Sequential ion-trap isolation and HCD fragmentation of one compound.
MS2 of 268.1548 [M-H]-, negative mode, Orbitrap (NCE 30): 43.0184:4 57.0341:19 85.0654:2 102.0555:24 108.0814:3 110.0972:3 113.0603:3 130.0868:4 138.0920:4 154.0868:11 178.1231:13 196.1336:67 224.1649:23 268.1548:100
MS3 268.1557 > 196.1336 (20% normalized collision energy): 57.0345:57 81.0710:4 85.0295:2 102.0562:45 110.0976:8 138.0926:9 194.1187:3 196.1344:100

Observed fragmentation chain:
C14H22NO4- -(C3H4O2)-> C11H18NO2-
- Composition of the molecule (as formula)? C14H23NO4
- Suggested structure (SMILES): OC(=O)C1CC12CCN(C(=O)C(CC)OCC)CC2
